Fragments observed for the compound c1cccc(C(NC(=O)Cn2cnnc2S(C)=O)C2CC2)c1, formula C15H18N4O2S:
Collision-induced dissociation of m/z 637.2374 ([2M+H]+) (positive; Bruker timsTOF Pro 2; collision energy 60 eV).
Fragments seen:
m/z | INTENSITY | Ion
:-: | :-: | :-:
91.0541 | 15 | C7H7+
116.0623 | 3 | C9H8+
129.0704 | 4 | C10H9+
131.0861 | 100 | C10H11+
171.0340 | 5 | C5H7N4OS+
189.0456 | 6 | 
